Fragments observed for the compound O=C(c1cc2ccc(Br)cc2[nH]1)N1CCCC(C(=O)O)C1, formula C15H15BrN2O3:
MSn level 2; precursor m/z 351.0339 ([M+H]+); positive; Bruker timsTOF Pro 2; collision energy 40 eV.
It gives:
30-100%: m/z 221.9556
5-30%: m/z 84.0816 / 112.0762 / 130.0872 / 166.9494 / 193.9602
0-5%: m/z 128.0715
